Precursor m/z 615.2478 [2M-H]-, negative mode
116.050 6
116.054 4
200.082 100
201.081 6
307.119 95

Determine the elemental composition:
C17H16N4O2
Output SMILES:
Cc1cc(C(=O)NCc2ccc(O)nc2)nn1-c1ccccc1
Which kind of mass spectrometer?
Bruker timsTOF Pro 2
Energy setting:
stepped 20/40/60 eV
Collision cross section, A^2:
245.0
